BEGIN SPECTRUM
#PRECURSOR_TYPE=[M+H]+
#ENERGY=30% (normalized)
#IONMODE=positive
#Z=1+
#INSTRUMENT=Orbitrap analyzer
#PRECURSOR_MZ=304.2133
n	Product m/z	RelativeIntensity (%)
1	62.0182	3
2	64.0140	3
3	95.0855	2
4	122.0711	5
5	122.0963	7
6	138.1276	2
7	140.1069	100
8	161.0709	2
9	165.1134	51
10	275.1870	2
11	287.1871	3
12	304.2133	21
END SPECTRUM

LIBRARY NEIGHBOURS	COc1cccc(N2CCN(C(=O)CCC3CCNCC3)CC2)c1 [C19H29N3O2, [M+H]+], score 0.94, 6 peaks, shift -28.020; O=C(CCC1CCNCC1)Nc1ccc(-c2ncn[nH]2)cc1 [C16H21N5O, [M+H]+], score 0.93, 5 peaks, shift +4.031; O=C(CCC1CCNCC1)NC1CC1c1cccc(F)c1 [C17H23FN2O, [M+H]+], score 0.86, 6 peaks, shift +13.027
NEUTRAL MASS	303.2059
FORMULA	C16H25N5O
SMILES	O=C(CCC1CCNCC1)N1CCN(c2cnccn2)CC1
